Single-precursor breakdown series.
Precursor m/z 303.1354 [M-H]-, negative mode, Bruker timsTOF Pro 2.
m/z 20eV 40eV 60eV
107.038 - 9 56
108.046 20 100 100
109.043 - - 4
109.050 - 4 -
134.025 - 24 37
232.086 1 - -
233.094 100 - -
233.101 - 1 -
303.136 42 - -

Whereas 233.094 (C12H13N2O3-) is the most intense fragment under gentle conditions, 108.046 (C6H6NO-) prevails under harsh ones.
Identify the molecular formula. C16H20N2O4. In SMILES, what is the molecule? O=C1CC(C(=O)Nc2ccccc2OC2CCOC2)CCN1.
